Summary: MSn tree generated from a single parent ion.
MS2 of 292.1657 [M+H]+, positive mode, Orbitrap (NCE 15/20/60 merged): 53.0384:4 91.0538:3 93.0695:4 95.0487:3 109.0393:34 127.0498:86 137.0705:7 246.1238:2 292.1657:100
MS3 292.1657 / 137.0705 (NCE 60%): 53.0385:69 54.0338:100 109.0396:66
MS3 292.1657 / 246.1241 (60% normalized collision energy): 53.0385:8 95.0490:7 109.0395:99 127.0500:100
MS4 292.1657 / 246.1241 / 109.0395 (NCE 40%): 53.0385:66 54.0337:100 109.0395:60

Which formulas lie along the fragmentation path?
C15H22N3O3+, minus C8H13NO2 gives C7H9N2O+
C15H22N3O3+, minus C2H6O gives C13H16N3O2+, minus C8H11NO gives C5H5N2O+
Question: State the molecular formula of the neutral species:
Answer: C15H21N3O3
Question: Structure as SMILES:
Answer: C12(CCN(C(=O)c3cc(C)nn3CC)CC1)CC2C(=O)O
